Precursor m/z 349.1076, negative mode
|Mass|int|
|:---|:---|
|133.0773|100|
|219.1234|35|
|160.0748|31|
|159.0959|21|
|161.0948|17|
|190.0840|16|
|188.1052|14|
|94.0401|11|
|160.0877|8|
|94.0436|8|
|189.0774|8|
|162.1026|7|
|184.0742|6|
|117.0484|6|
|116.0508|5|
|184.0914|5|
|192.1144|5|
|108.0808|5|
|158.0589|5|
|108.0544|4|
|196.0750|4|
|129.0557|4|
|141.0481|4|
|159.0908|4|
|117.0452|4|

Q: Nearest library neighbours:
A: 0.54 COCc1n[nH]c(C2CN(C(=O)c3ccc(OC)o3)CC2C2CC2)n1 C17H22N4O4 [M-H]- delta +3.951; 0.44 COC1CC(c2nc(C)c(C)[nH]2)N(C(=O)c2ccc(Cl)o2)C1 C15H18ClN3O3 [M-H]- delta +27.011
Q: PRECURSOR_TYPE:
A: [M-H]-
Q: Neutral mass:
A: 350.1146
Q: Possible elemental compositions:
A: C16H19ClN4O3 (+0.9 ppm), C9H15F5N6O3 (+6.6 ppm), C22H16F2O2 (+8.7 ppm); 100 CHNOPSFCl formulas within 10 ppm
Q: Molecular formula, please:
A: C16H19ClN4O3
Q: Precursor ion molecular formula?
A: C16H18ClN4O3-
Q: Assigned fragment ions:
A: 219.1234 C11H15N4O-, 160.0877 C9H10N3-, 160.0748 C10H10NO-, 133.0773 C8H9N2-, 94.0401 C4H4N3-
Q: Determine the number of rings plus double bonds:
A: 9
Q: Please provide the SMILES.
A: COCc1n[nH]c(C2CN(C(=O)c3ccoc3Cl)CC2C2CC2)n1
Q: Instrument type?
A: Bruker timsTOF Pro 2
Q: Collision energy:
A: 60 eV
Q: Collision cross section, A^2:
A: 185.9
